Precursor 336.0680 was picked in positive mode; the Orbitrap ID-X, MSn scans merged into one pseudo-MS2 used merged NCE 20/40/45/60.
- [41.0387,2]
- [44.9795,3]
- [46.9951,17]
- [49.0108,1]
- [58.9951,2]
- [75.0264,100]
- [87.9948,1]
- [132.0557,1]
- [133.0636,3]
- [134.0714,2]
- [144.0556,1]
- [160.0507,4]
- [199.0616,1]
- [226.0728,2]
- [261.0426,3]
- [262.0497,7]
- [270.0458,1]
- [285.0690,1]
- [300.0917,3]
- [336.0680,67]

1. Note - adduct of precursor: [M+H]+
2. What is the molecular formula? C14H14ClN5OS
3. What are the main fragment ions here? 262.0497 C11H9ClN5O+, 75.0264 C3H7S+, 46.9951 CH3S+
4. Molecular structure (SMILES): CSCCNc1cnn(-c2nc3ccccc3[nH]2)c(=O)c1Cl
